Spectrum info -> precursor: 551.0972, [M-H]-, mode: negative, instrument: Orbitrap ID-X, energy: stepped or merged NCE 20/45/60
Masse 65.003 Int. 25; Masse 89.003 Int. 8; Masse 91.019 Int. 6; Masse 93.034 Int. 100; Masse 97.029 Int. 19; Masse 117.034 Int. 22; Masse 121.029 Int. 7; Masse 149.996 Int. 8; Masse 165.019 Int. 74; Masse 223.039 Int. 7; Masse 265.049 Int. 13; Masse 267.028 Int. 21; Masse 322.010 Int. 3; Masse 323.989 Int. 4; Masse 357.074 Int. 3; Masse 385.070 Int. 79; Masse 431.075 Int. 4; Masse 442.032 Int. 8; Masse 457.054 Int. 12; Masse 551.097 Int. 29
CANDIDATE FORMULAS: C26H29ClO7S2 (+0.3 ppm), C31H20O10 (-2.1 ppm), C19H25F4O12P (+4.5 ppm); 395 CHNOPSFCl formulas within 5 ppm
FORMULA: C31H20O10
GROUPS: phenol; methoxy; benzene ring
SMILES: c12cc(OC)cc(O)c1c(=O)c(-c1c(O)cc(O)c3c(=O)cc(-c4ccc(O)cc4)oc13)c(-c1ccc(O)cc1)o2
NAME: 3-[5,7-dihydroxy-2-(4-hydroxyphenyl)-4-oxochromen-8-yl]-5-hydroxy-2-(4-hydroxyphenyl)-7-methoxychromen-4-one
